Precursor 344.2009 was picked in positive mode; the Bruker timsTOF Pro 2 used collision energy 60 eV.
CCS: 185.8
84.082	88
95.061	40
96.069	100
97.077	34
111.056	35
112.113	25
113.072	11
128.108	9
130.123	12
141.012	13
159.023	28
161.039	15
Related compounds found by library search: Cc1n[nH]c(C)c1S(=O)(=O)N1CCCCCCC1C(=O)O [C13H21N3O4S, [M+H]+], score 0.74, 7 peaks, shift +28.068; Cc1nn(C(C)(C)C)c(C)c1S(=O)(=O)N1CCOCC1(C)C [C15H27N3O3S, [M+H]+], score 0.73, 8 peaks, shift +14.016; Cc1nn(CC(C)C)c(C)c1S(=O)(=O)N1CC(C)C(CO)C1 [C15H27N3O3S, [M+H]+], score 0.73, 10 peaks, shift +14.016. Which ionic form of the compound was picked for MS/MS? [M+H]+. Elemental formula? C16H29N3O3S. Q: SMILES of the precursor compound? Cc1nn(C(C)(C)C)c(C)c1S(=O)(=O)N1CC(C)OC(C)(C)C1.
